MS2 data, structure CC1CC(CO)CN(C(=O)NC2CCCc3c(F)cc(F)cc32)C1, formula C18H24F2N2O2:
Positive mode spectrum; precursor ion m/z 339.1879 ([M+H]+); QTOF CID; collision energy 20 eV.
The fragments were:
- large (above 30% of base peak): 130.123 / 339.188
- medium (5-30%): 167.067 / 173.129
- small (below 5%): 112.113 / 156.103
